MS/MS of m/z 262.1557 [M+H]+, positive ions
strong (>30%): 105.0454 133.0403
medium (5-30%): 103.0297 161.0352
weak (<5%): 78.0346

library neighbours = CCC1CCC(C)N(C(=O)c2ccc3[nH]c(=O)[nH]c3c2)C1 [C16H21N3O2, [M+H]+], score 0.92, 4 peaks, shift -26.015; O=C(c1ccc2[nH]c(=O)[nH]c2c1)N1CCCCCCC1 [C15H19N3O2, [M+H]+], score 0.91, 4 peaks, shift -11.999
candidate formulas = C7H19N9S (0.0 ppm), C11H20FN3O3 (-1.7 ppm), C14H19N3O2 (+2.7 ppm), C13H24ClNO2 (-4.3 ppm), C9H19F4N3O (+7.7 ppm); 8 CHNOPSFCl formulas within 10 ppm
formula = C14H19N3O2
fragments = 161.0352 C8H5N2O2+, 133.0403 C7H5N2O+, 105.0454 C6H5N2+, 103.0297 C6H3N2+, 78.0346 C5H4N+
smiles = CC(C)N(C(=O)Cn1cc(C#N)ccc1=O)C(C)C
instrument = Bruker timsTOF Pro 2
collision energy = 40 eV
